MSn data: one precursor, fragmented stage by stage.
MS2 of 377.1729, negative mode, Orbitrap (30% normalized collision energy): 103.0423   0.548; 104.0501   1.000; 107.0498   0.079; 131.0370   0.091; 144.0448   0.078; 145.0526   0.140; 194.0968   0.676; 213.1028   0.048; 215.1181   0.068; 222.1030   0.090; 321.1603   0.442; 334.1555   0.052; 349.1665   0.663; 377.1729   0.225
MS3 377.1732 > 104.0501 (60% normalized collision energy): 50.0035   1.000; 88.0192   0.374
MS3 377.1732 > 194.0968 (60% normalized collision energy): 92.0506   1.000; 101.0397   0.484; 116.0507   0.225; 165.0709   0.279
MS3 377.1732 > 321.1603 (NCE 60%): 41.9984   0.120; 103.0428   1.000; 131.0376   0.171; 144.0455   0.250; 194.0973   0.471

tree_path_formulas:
C20H21N6O2- -(C13H15N5O2)-> C7H6N-
Selected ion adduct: [M-H]-. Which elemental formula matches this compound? C20H22N6O2. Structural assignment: O=C(CN1CCC(OCc2ccccc2)C1)Nc1cccc(-c2nn[nH]n2)c1.
